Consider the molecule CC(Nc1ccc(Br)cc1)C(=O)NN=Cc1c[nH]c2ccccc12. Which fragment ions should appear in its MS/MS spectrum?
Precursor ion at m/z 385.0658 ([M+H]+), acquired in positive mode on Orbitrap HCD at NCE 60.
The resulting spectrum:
30-100%: m/z 118.0647 143.0600 144.0678 186.1022
5-30%: m/z 116.0491 119.0726 159.0913 160.0866 197.9909
0-5%: m/z 117.0569 130.0648 132.0804 133.0757 169.0759
